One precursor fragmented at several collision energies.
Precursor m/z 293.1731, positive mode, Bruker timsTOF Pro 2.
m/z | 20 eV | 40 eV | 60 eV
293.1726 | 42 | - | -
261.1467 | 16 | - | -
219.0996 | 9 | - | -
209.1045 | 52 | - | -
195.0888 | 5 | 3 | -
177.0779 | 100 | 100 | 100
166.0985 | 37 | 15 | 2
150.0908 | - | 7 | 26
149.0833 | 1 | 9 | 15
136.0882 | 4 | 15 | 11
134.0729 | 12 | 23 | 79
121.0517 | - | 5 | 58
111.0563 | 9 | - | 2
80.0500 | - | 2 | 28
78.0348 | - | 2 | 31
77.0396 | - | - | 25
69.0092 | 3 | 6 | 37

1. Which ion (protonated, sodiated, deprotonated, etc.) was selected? [M+H]+
2. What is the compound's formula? C13H20N6O2
3. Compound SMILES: COCc1nc2n(n1)CCCC2Nc1nc(C(C)C)no1
